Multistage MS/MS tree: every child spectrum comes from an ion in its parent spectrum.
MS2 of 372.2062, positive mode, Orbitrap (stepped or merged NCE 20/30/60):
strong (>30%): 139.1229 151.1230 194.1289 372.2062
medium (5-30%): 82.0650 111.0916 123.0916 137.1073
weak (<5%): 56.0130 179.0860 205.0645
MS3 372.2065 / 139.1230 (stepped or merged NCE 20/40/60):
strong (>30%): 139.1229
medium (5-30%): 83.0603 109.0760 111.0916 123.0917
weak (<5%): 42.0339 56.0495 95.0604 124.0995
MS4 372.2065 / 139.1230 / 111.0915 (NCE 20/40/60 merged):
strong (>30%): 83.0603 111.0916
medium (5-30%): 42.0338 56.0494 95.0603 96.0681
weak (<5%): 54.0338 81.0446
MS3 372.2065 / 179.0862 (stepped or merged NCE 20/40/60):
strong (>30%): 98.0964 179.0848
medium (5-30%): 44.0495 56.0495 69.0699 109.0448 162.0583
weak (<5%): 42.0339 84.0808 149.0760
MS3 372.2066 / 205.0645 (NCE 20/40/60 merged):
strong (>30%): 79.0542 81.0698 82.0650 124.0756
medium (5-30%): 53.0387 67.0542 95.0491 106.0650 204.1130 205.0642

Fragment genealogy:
C16H30N5O3S+, minus C8H15N3O3S gives C8H15N2+, minus C2H4 gives C6H11N2+
Precursor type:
[M+H]+
Provide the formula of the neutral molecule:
C16H29N5O3S
Structure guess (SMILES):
CCc1nn(C)c(CC)c1CNC(=O)N1CCC(CS(N)(=O)=O)CC1
